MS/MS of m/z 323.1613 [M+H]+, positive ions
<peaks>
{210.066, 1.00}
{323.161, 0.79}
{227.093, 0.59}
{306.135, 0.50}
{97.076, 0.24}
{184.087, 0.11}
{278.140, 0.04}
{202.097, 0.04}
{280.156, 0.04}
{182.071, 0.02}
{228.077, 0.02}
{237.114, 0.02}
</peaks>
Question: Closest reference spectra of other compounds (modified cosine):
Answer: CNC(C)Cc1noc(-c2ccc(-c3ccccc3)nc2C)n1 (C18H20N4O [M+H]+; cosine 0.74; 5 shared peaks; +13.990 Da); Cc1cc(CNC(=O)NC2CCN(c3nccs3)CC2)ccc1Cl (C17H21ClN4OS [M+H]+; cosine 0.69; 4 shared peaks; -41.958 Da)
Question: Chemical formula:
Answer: C17H18N6O
Question: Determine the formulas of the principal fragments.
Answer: 306.135 C17H16N5O+, 227.093 C12H11N4O+, 210.066 C12H8N3O+
Question: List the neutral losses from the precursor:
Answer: H3N (ammonia) to 306.135
Question: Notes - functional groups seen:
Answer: amide, aniline nitrogen, benzene ring, pyrazole, pyrimidine
Question: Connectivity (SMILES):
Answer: Cc1cc(Nc2ccc(C(N)=O)cc2)nc(-n2nc(C)cc2C)n1
Question: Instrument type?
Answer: Orbitrap ID-X
Question: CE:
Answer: NCE 45%
